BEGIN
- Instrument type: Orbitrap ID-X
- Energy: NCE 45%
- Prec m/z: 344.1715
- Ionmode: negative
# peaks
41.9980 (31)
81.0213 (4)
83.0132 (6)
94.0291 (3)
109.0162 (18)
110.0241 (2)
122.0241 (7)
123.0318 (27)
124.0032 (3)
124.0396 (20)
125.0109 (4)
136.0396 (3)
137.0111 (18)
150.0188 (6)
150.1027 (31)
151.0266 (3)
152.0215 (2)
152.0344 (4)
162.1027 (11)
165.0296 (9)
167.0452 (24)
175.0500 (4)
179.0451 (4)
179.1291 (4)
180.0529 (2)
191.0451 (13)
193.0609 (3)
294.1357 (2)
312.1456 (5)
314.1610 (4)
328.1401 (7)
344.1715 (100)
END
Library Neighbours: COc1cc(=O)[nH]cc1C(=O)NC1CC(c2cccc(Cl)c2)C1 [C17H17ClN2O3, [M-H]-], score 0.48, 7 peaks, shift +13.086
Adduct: [M-H]-
Formula: C17H23N5O3
Smiles: CCc1nc(C2CCN(C(=O)c3ccc(OC)nc3OC)CC2)n[nH]1
Name: 3-[4-(5-ETHYL-4H-1,2,4-TRIAZOL-3-YL)PIPERIDINE-1-CARBONYL]-2,6-DIMETHOXYPYRIDINE
